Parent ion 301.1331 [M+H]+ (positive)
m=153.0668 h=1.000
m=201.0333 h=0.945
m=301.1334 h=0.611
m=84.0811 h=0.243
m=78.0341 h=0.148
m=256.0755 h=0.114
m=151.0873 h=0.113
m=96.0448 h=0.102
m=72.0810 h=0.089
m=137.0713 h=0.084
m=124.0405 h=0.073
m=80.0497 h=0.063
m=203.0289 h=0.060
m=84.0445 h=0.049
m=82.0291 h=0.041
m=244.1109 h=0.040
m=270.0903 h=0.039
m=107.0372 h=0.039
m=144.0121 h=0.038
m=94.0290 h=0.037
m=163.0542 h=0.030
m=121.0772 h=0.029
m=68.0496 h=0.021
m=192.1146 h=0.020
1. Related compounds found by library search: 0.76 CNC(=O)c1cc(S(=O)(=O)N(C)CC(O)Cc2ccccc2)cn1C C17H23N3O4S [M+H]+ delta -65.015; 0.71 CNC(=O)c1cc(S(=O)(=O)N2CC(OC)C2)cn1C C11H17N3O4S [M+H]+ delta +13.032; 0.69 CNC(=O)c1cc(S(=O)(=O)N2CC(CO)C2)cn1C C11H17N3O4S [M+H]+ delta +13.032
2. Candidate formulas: C12H20N4O3S (+0.7 ppm), C9H21FN4O4S (-3.1 ppm), C17H17FN2O2 (-5.3 ppm); 37 CHNOPSFCl formulas within 10 ppm
3. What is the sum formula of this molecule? C12H20N4O3S
4. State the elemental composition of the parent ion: C12H21N4O3S+
5. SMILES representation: CNC(=O)c1cc(S(=O)(=O)N2CC(N(C)C)C2)cn1C
6. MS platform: Bruker timsTOF Pro 2
7. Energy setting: 20/40/60 eV combined
8. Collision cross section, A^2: 174.4
